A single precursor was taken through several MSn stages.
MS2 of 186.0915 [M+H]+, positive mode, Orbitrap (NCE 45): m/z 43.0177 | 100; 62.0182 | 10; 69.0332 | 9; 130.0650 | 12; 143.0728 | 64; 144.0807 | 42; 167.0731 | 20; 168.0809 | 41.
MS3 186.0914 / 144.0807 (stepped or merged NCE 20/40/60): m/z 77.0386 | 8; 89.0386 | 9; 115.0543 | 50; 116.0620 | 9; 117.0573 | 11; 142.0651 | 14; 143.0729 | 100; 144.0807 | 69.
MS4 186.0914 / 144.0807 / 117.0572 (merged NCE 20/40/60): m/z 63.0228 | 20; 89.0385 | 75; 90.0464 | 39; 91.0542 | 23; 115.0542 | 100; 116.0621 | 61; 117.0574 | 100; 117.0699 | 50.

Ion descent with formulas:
C12H12NO+, minus C2H2O gives C10H10N+, minus C2H3 gives C8H7N+
formula	C12H11NO
smiles	CC(=O)C=Cc1c[nH]c2ccccc12
